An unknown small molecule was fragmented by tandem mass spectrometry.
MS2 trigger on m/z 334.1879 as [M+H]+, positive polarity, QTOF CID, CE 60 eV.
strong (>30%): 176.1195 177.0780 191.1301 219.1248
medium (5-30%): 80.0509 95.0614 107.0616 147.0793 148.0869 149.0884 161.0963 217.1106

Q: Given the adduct [M+H]+, what is the neutral mass? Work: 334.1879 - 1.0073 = 333.1806 Da.
Taking C16H23N5O3 from the 23 candidates at 10 ppm (+1.6 ppm error, RDBE 8).
Given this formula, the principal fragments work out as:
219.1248 C11H15N4O+, loss of C5H9NO2
217.1106 C11H13N4O+, loss of C5H11NO2
191.1301 C10H15N4+, loss of C6H9NO3
177.0780 C8H9N4O+, loss of C8H15NO2
176.1195 C10H14N3+, loss of C6H10N2O3
148.0869 C8H10N3+, loss of C8H14N2O3
107.0616 C6H7N2+, loss of C10H17N3O3
95.0614 C5H7N2+, loss of C11H17N3O3
80.0509 C5H6N+, loss of C11H18N4O3
The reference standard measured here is 1-({[6-methyl-2-(pyrrolidin-1-yl)pyrimidin-4-yl]methyl}carbamoyl)pyrrolidine-3-carboxylic acid, C16H23N5O3, Cc1cc(CNC(=O)N2CCC(C(=O)O)C2)nc(N2CCCC2)n1.
